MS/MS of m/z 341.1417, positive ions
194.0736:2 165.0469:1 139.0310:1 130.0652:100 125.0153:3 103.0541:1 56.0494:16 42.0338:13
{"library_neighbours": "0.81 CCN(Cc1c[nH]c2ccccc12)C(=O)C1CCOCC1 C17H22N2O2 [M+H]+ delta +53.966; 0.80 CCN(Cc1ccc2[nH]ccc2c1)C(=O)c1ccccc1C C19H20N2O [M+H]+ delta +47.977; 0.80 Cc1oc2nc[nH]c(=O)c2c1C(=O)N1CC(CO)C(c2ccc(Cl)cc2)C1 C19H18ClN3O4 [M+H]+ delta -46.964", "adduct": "[M+H]+", "neutral_mass": "340.1342", "formula": "C20H21ClN2O", "precursor_ion": "C20H22ClN2O+", "fragments": "130.0652 C9H8N+; 56.0494 C3H6N+; 42.0338 C2H4N+", "smiles": "OC1(c2ccc(Cl)cc2)CCN(Cc2c[nH]c3ccccc23)CC1", "instrument": "Orbitrap ID-X", "collision_energy": "NCE 60"}
